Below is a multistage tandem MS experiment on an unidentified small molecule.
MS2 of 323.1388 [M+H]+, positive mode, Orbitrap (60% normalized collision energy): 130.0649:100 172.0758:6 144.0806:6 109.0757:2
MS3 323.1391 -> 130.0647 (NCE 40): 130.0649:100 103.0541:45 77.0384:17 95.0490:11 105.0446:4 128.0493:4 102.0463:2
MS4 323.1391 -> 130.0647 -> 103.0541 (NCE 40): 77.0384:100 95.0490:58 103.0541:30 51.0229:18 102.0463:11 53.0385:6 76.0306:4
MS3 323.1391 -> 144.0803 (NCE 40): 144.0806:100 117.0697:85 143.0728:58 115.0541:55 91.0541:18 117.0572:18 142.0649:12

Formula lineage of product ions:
C19H19N2O3+ -(C10H11NO3)-> C9H8N+ -(CHN)-> C8H7+
C19H19N2O3+ -(C9H9NO3)-> C10H10N+
Neutral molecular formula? C19H18N2O3
Compound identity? METHYL 3-[3-(1H-INDOL-4-YL)PROPANAMIDO]BENZOATE
Which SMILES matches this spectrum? COC(=O)c1cccc(NC(=O)CCc2cccc3[nH]ccc23)c1
